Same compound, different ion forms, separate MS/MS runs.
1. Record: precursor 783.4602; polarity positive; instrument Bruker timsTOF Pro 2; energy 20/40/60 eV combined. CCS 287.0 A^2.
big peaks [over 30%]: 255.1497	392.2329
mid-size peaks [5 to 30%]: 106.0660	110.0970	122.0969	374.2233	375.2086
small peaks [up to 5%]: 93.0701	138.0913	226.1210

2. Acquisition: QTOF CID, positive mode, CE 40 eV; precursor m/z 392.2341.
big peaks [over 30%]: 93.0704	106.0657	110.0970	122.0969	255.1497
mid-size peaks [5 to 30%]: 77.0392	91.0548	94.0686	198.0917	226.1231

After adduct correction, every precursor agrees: 391.2265 from 783.4602 as [2M+H]+, 391.2268 from 392.2341 as [M+H]+.
formula	C24H29N3O2
fragments	from the [M+H]+ precursor, 255.1497 C16H19N2O+; 122.0969 C8H12N+; 110.0970 C7H12N+; 106.0657 C7H8N+; 93.0704 C7H9+
smiles	CCN(C(=O)Cc1ccc(NC(=O)C2(N)CC3(CCC3)C2)cc1)c1ccccc1
